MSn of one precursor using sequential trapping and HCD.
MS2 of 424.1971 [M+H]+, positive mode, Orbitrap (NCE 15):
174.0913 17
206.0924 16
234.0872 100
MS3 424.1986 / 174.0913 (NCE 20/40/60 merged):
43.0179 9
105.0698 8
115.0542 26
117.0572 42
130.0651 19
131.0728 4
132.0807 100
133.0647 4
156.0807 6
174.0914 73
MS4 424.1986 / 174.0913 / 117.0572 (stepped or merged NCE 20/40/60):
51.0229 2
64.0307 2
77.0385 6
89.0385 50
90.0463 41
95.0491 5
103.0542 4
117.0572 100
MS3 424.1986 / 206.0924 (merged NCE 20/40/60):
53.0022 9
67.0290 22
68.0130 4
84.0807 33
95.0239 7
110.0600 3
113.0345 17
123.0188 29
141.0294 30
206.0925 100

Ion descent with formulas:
C22H26N5O4+, minus C11H14N4O3 gives C11H12NO+, minus C3H5O gives C8H7N+
C22H26N5O4+, minus C12H14N2O2 gives C10H12N3O2+
FORMULA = C22H25N5O4
SMILES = CC(=O)N1CCC(NC(=O)C2CCCCN2C(=O)c2ccc(=O)[nH]n2)c2ccccc21
